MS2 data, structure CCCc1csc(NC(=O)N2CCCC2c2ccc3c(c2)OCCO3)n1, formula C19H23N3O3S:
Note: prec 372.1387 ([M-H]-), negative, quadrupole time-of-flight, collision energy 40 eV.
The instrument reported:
• 99.0276 / 5
• 132.0814 / 6 = C9H10N-
• 135.0455 / 9 = C8H7O2-
• 148.0764 / 15 = C9H10NO-
• 174.0920 / 5 = C11H12NO-
• 176.0713 / 75 = C10H10NO2-
• 272.1039 / 100
• 372.1396 / 35 = C19H22N3O3S-
Collision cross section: 202.1
